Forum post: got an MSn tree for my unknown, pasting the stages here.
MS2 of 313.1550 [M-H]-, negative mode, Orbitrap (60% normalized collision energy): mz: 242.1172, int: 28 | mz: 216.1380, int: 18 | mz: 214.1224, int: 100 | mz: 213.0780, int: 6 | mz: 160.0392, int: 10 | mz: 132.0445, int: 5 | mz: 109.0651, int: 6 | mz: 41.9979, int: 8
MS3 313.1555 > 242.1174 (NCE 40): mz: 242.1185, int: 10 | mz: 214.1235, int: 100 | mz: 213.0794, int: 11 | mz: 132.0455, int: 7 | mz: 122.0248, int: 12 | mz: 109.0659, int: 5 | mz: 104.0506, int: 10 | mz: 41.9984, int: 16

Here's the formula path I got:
C18H21N2O3- -(C3H5NO)-> C15H16NO2-
Formula	C18H22N2O3
Smiles	N#CCCN(Cc1ccccc1)C(=O)C1CCCCC1C(=O)O
